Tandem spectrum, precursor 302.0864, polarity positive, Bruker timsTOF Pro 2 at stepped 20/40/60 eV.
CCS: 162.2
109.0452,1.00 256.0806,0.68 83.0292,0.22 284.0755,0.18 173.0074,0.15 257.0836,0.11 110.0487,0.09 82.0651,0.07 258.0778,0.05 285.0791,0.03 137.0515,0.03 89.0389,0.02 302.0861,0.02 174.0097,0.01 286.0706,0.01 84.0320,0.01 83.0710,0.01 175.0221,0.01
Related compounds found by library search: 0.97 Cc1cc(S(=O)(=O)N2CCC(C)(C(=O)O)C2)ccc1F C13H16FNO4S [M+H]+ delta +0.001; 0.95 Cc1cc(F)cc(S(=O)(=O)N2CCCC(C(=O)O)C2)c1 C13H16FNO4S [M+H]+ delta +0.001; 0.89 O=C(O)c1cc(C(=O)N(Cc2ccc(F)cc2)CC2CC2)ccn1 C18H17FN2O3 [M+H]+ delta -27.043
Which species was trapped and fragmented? [M+H]+
Possible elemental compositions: C14H12FN5S (-2.1 ppm), C8H20ClN5OS2 (-2.2 ppm), C13H16FNO4S (+2.4 ppm), C13H19NO3S2 (-5.0 ppm), C10H20FNO4S2 (-8.8 ppm); 43 CHNOPSFCl formulas within 10 ppm
Anyone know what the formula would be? C13H16FNO4S
Formula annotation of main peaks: 284.0755 C13H15FNO3S+, 256.0806 C12H15FNO2S+, 173.0074 C7H6FO2S+, 109.0452 C7H6F+, 82.0651 C5H8N+
Hallmark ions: 109.0452 = fluorobenzyl
Name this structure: rac-(3R,4R)-1-(3-fluoro-5-methylbenzenesulfonyl)-4-methylpyrrolidine-3-carboxylic acid
Elucidated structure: Cc1cc(F)cc(S(=O)(=O)N2CC(C)C(C(=O)O)C2)c1
